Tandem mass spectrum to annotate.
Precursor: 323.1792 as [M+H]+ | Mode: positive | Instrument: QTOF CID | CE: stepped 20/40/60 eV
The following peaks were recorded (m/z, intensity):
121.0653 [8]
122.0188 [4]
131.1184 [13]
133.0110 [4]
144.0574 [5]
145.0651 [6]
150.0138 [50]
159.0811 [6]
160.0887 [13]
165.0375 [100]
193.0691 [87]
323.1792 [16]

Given [M+H]+, one obtains M = 323.1792 - 1.0073 = 322.1719 Da.
29 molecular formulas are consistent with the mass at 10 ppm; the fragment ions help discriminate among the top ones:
C17H26N2O2S +1.3 ppm, 100%
C12H27ClN6S +4.0 ppm, 68%
C10H23FN8OS +6.1 ppm, 33%
C17H23FN2O3 +8.2 ppm, 17%
The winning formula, C17H26N2O2S, shows a +1.3 ppm deviation and RDBE 6.
Sub-formulas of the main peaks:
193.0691 C11H13OS+, loss of C6H14N2O
165.0375 C9H9OS+, loss of C8H18N2O
160.0887 C11H12O+, loss of C6H15N2OS
150.0138 C8H6OS+, loss of C9H21N2O
131.1184 C6H15N2O+, loss of C11H12OS
The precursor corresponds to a C17H26N2O2S species with structure CNC(=O)C(C)(C)CNC1CCCSc2ccc(OC)cc21.
